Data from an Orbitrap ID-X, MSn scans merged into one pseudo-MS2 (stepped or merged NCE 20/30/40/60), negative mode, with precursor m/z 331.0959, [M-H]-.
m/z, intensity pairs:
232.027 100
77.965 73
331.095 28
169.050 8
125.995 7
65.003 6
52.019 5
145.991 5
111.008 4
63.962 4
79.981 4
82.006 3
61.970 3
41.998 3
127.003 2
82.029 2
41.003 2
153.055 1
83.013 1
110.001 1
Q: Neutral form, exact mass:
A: 332.1042
Q: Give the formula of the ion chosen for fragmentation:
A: C13H19N2O6S-
Q: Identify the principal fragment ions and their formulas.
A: 232.027 C8H10NO5S-; 77.965 NO2S-; 65.003 C4HO-
Q: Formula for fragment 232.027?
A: C8H10NO5S-
Q: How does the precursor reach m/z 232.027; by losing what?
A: C5H9NO
Q: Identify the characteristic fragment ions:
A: 41.998 = cyanate
Q: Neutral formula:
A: C13H20N2O6S
Q: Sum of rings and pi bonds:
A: 5
Q: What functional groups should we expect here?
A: ester; sulfonamide; urea; furan
Q: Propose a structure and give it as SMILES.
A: CCCCNC(=O)NS(=O)(=O)c1ccc(C(=O)OC(C)C)o1
Q: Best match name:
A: isopropyl 5-({[(butylamino)carbonyl]amino}sulfonyl)-2-furoate
